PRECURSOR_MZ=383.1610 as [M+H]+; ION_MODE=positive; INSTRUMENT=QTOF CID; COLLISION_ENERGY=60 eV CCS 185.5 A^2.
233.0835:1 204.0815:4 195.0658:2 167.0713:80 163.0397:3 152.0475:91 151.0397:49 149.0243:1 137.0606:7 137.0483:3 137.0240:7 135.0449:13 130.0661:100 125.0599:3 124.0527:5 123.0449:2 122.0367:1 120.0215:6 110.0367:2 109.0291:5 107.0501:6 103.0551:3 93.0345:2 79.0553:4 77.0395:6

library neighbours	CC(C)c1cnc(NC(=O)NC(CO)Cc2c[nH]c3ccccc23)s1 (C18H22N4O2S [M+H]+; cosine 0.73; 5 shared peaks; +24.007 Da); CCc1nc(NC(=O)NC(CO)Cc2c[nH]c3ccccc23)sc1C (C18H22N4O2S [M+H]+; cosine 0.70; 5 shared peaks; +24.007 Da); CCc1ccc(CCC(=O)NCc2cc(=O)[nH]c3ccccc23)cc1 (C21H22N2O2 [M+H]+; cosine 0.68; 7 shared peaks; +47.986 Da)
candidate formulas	C21H22N2O5 (+2.2 ppm), C20H23N4O2P (-5.6 ppm), C15H27ClN2O7 (+8.0 ppm); 108 CHNOPSFCl formulas within 10 ppm
formula	C21H22N2O5
name	methyl 2-(3-hydroxy-4-methoxyphenyl)-2-[3-(1H-indol-3-yl)propanamido]acetate
smiles	C(=O)(OC)C(NC(=O)CCc1c[nH]c2ccccc12)c1ccc(OC)c(O)c1
